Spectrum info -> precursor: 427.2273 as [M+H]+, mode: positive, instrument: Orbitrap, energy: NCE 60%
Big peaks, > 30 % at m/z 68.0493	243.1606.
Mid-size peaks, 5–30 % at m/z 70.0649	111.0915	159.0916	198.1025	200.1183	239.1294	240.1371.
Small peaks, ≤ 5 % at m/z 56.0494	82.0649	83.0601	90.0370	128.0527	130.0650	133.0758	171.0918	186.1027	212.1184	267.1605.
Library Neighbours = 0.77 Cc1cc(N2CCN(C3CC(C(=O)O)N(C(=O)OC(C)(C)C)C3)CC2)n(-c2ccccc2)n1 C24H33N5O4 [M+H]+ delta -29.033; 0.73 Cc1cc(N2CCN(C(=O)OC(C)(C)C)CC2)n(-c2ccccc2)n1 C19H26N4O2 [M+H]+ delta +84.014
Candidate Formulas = C22H30N6OS (-0.4 ppm), C14H32ClFN10S (-1.0 ppm), C17H33F2N4O4P (-1.7 ppm), C12H31N10O5P (-3.8 ppm); 57 CHNOPSFCl formulas within 5 ppm
Formula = C22H30N6OS
Name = Teneligliptin
Smiles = c1ccc(-n2nc(C)cc2N2CCN(C3CNC(C(=O)N4CCSC4)C3)CC2)cc1
